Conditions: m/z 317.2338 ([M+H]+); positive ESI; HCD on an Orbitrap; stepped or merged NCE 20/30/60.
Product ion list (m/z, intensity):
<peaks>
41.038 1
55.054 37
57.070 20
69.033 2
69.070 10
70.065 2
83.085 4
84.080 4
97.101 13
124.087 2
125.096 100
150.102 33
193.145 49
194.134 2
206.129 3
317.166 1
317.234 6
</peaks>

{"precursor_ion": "C18H29N4O+", "fragments": "193.145 C10H17N4+; 150.102 C8H12N3+; 125.096 C8H13O+; 57.070 C4H9+; 55.054 C4H7+", "formula": "C18H28N4O", "groups": "amide, piperazine, pyrimidine", "smiles": "Cc1cc(C)nc(N2CCN(C(=O)C3C(C)(C)C3(C)C)CC2)n1"}
